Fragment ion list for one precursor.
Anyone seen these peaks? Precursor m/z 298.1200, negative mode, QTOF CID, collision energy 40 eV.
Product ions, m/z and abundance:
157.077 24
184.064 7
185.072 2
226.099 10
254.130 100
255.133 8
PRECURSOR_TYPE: [M-H]-. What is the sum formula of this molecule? C16H17N3O3. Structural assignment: Cc1ccc(-c2cc(C(=O)N3CCCC3C(=O)O)[nH]n2)cc1.
